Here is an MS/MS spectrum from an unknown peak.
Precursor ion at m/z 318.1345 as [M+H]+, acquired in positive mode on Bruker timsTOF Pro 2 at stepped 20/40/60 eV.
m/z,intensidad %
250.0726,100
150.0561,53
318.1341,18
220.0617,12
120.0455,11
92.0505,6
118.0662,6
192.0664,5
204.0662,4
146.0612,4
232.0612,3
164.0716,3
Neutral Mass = 317.1263
Precursor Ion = C17H20NO5+
Formula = C17H19NO5
Rdbe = 9
Groups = ester; lactam; benzene ring
Smiles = O=C(OC1CCCC1)C1CC(=O)N(c2ccc3c(c2)OCO3)C1
